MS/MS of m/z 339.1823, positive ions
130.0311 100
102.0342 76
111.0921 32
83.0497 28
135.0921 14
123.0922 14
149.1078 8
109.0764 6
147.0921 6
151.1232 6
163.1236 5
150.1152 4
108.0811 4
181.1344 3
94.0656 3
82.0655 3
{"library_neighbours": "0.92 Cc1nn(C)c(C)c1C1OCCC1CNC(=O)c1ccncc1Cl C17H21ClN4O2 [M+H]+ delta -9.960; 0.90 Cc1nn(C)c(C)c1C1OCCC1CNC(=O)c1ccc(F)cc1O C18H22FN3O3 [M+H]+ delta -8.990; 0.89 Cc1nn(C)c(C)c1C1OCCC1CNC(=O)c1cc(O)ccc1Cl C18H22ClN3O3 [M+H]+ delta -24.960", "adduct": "[M+H]+", "neutral_mass": "338.1743", "formula": "C19H22N4O2", "fragments": "149.1078 C9H13N2+; 135.0921 C8H11N2+; 130.0311 C8H4NO+; 123.0922 C7H11N2+; 111.0921 C6H11N2+; 109.0764 C6H9N2+; 102.0342 C7H4N+; 83.0497 C5H7O+", "smiles": "Cc1nn(C)c(C)c1C1OCCC1CNC(=O)c1cccc(C#N)c1", "instrument": "Bruker timsTOF Pro 2", "collision_energy": "60 eV", "ccs": "176.3"}
